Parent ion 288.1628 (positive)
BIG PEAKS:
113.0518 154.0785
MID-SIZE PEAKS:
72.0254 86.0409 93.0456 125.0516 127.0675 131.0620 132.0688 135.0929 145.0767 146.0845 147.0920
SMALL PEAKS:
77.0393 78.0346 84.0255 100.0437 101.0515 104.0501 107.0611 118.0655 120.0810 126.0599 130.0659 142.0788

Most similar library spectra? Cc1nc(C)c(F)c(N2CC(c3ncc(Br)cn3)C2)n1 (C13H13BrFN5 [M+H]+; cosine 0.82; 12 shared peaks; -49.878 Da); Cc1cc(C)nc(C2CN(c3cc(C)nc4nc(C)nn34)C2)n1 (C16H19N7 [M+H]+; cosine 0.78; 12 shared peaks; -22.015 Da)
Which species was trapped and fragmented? [M+H]+
Formula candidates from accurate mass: C12H19F2N5O (-0.8 ppm), C15H18FN5 (+3.1 ppm), C14H23ClFN3 (-3.2 ppm), C11H23F2NO5 (+3.8 ppm), C10H21N7OS (+9.4 ppm); 13 CHNOPSFCl formulas within 10 ppm
Determine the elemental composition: C15H18FN5
For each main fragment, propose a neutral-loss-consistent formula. 154.0785 C7H9FN3+, 147.0920 C9H11N2+, 135.0929 C8H11N2+, 131.0620 C8H7N2+, 113.0518 C5H6FN2+
Anyone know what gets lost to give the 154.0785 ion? C8H10N2
Deduced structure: Cc1cc(C)nc(C2CN(c3nc(C)nc(C)c3F)C2)n1
Instrument: Bruker timsTOF Pro 2
Which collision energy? 60 eV
Collision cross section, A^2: 172.6
